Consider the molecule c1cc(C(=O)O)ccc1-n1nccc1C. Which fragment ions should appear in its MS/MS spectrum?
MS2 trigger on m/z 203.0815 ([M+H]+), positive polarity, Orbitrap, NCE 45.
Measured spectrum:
5–30 %: 203.0811	159.0912	132.0803	95.0487	42.0336
> 30 %: 118.0647	117.0568	91.0538
